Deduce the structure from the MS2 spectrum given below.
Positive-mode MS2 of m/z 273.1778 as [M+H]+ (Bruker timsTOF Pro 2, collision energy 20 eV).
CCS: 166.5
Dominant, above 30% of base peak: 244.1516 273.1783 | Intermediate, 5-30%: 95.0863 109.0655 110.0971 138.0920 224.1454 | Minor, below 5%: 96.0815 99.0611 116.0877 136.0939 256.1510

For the [M+H]+ case the neutral comes to 273.1778 - 1.0073 = 272.1705 Da.
The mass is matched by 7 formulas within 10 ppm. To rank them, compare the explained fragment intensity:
C14H22F2N2O +1.9 ppm, 100%
C17H21FN2 +6.1 ppm, 82%
C9H20N8O2 -1.5 ppm, 49%
C14H25FN2S -6.3 ppm, 38%
C16H26ClF -0.7 ppm, 24%
Second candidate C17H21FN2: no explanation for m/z 109.0655. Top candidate C14H22F2N2O: C7H9O+.
C14H22F2N2O explains the most fragment signal, so it is taken as the formula (+1.9 ppm, 4 rings plus double bonds).
What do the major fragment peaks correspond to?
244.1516 C13H20F2NO+, loss of CH3N
224.1454 C13H19FNO+, loss of CH4FN
138.0920 C8H12NO+, loss of C6H11F2N
136.0939 C6H12F2N+, loss of C8H11NO
110.0971 C7H12N+, loss of C7H11F2NO
109.0655 C7H9O+, loss of C7H14F2N2
95.0863 C7H11+, loss of C7H12F2N2O
Bond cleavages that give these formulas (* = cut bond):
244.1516 *C(C(=O)NCC1(C)CC(F)(F)C1)C1(*)CCCC1
138.0920 *C(=O)C1NCC12CCCC2
136.0939 *NCC1(C)CC(F)(F)C1
110.0971 *C1NCC12CCCC2
What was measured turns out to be C(NC(=O)C1NCC12CCCC2)C1(C)CC(F)(F)C1, i.e. C14H22F2N2O.
